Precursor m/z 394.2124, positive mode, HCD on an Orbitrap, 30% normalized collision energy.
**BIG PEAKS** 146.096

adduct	[M+H]+
neutral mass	393.2052
precursor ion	C23H28N3O3+
fragments	146.096 C10H12N+
formula	C23H27N3O3
rdbe	12
groups	amide; aniline nitrogen; benzene ring; morpholine
smiles	CC(C(=O)NCc1ccc(C(=O)N2CCOCC2)cc1)N1CCc2ccccc21
